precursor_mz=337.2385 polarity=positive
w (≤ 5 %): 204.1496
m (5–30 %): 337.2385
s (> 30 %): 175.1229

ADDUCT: [M+H]+
FORMULA: C21H28N4
PRECURSOR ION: C21H29N4+
SMILES: c1ccc(N2CCN(Cc3cccnc3N3CCCCC3)CC2)cc1
INSTRUMENT: Orbitrap ID-X
COLLISION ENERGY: NCE 15
